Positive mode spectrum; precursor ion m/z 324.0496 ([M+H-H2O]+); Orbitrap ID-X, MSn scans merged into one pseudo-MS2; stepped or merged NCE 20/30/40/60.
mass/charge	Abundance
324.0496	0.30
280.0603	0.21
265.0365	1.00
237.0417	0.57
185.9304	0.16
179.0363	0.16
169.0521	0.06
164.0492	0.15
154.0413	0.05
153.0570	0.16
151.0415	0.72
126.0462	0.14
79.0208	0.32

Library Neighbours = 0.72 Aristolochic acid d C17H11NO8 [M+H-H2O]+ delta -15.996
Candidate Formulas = C17H11NO7 (-1.9 ppm), C13H7F4N5O2 (-2.0 ppm), C8H16ClF3N3O4P (+2.9 ppm), C11H17Cl2N3O5 (-4.8 ppm); 52 CHNOPSFCl formulas within 5 ppm
Formula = C17H11NO7
Precursor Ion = C17H10NO6+
Rdbe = 13
Class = Phenanthrenes and derivatives / Aristolochic acids and derivatives
Np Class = Alkaloids > Tyrosine alkaloids
Smiles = COc1cccc2c1cc([N+](=O)[O-])c1c(C(=O)O)cc3c(c12)OCO3
Name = Aristolochic acid
